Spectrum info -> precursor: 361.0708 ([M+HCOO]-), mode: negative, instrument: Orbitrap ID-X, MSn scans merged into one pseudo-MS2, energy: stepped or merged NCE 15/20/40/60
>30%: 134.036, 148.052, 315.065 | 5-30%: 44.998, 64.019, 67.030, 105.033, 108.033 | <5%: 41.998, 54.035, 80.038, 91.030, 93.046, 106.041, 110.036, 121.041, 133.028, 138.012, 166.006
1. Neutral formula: C15H13ClN4O2
2. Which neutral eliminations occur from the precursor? CH2O2 (formic acid from the adduct) to 315.065
3. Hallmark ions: 41.998 = cyanate
4. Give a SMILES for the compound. O=C(Cn1ccn2nccc2c1=O)NCc1ccc(Cl)cc1
